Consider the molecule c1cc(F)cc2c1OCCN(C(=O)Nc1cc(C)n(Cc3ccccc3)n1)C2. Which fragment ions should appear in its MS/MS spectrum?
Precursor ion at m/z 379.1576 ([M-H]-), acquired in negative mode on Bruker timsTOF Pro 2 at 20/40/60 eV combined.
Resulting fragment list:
95.0490 = 7
124.0332 = 36
164.0519 = 3
166.0680 = 100
186.1039 = 3
255.1260 = 6
CCS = 197.9
